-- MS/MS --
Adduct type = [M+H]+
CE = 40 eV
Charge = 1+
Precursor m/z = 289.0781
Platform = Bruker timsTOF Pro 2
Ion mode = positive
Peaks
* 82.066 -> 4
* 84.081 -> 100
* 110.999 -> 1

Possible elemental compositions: C12H17ClN2O2S (+3.1 ppm), C14H18Cl2O2 (+8.5 ppm), C7H15ClF2N6S (-9.5 ppm); 52 CHNOPSFCl formulas within 10 ppm. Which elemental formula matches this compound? C12H17ClN2O2S. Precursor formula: C12H18ClN2O2S+. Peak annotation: 84.081 C5H10N+, 82.066 C5H8N+. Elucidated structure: CN(C1CCNCC1)S(=O)(=O)c1ccccc1Cl. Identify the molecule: 2-chloro-N-methyl-N-(piperidin-4-yl)benzene-1-sulfonamide.
